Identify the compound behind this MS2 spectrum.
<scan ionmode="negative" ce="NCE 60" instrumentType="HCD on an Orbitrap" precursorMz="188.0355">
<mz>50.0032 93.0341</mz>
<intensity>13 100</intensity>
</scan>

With [M-H]- as the ion type, we get M = 188.0355 + 1.0073 = 189.0428.
Within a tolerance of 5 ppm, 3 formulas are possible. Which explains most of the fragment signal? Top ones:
C10H7NO3 +1.0 ppm, 100%
C8H9F2NS +2.1 ppm, 12%
C5H10F3NOS -3.9 ppm, 0%
Second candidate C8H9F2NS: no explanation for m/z 93.0341. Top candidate C10H7NO3: C6H5O-.
Note: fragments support C10H7NO3 best. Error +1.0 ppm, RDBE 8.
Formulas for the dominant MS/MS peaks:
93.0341 C6H5O-, loss of C4HNO2
50.0032 C3N-, loss of C7H6O3
Substructure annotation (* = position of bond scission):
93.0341 *c1ccc(O)cc1
50.0032 *C=C(*)C#N
What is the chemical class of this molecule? Cinnamic acids and derivatives / Hydroxycinnamic acids and derivatives
Matched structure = alpha-cyano-4-hydroxycinnamic acid, C10H7NO3, N#CC(=Cc1ccc(O)cc1)C(=O)O
